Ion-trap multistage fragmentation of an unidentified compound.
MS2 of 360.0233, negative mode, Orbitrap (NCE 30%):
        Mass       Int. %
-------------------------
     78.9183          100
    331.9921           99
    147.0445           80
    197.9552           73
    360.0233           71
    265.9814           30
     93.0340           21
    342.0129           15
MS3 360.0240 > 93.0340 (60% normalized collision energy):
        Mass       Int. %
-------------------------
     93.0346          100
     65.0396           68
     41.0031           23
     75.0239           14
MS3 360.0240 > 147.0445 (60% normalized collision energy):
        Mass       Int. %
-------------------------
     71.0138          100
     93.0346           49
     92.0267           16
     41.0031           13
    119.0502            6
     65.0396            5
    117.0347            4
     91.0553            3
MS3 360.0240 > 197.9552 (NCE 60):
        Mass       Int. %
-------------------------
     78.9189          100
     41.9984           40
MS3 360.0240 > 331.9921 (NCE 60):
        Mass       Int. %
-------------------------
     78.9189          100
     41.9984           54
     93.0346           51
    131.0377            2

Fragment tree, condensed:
C17H15BrNO3- -(C11H10BrNO2)-> C6H5O-
C17H15BrNO3- -(C8H8BrNO)-> C9H7O2-
C17H15BrNO3- -(C10H10O2)-> C7H5BrNO-
C17H15BrNO3- -(C2H4)-> C15H11BrNO3-
adduct	[M-H]-
formula	C17H16BrNO3
smiles	O=C(NCC1(O)CCOc2ccccc21)c1cccc(Br)c1
